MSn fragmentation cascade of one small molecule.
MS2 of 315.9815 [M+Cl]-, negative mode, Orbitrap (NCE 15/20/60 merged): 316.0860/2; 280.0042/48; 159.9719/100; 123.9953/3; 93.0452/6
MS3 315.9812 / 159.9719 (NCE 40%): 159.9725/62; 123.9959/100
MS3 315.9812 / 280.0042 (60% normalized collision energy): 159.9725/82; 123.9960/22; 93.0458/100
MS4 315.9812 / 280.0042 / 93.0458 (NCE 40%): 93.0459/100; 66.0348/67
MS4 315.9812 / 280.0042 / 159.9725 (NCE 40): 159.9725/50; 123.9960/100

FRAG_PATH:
C12H9Cl3N3O-, minus C6H5ClN2O gives C6H4Cl2N-
C12H9Cl3N3O-, minus ClH gives C12H8Cl2N3O-, minus C7H3Cl2NO gives C5H5N2-
C12H9Cl3N3O-, minus ClH gives C12H8Cl2N3O-, minus C6H4N2O gives C6H4Cl2N-
Q: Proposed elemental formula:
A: C12H9Cl2N3O
Q: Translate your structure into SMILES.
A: O=C(Nc1cccnc1)Nc1cc(Cl)ccc1Cl
